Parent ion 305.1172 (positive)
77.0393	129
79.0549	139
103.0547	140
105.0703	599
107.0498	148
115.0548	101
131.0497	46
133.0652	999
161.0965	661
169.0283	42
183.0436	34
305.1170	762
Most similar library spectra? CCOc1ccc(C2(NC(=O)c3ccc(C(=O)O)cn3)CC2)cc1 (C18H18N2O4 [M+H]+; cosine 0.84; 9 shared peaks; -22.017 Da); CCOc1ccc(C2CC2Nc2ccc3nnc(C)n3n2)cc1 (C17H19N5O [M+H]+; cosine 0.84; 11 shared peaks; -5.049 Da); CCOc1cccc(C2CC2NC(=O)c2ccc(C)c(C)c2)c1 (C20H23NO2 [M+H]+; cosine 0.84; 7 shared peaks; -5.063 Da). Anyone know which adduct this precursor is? [M+H]+. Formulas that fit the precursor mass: C11H18FN4O3P (-0.4 ppm), C18H18F2S (+0.6 ppm), C15H17ClN4O (+2.7 ppm); 51 CHNOPSFCl formulas within 10 ppm. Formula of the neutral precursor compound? C15H17ClN4O. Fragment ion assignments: 161.0965 C11H13O+; 133.0652 C9H9O+; 115.0548 C9H7+; 107.0498 C7H7O+; 105.0703 C8H9+; 103.0547 C8H7+; 79.0549 C6H7+; 77.0393 C6H5+. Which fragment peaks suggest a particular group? 77.0393 = phenyl. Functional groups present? benzene ring; pyrimidine; aryl chloride. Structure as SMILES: CCOc1ccc(C2CC2Nc2ncnc(N)c2Cl)cc1. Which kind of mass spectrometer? Bruker timsTOF Pro 2. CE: stepped 20/40/60 eV. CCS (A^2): 183.3.
